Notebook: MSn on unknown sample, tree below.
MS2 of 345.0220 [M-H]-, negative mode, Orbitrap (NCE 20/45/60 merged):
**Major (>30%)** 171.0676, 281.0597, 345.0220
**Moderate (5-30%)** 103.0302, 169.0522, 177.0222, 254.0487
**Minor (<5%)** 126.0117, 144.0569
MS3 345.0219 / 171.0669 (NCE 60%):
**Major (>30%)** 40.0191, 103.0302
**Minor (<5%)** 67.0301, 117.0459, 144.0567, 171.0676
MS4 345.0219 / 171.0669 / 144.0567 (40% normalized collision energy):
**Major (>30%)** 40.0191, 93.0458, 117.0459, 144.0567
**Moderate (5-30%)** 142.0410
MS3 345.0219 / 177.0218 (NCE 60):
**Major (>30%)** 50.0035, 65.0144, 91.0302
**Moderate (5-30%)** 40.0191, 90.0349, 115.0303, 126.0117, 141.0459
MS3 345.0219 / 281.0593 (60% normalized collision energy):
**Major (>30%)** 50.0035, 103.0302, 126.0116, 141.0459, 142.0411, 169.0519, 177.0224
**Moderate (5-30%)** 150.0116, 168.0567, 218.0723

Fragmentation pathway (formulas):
C15H10ClN4O2S-, minus C6H3ClO2S gives C9H7N4-, minus CHN gives C8H6N3-
1. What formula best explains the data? C15H11ClN4O2S
2. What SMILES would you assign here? O=S(=O)(Nc1ccc(-c2cncnc2)cn1)c1cccc(Cl)c1
